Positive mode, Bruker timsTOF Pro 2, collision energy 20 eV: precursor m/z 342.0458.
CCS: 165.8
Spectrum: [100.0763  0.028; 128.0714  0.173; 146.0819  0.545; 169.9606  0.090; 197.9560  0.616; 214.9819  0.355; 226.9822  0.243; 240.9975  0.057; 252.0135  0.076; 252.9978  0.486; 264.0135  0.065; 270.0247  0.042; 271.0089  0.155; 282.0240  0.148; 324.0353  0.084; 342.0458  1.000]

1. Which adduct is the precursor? [M+H]+
2. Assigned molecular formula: C13H16BrN3O3
3. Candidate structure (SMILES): c1cc(C)nc(C(=O)N2CC(NC(=O)COC)C2)c1Br
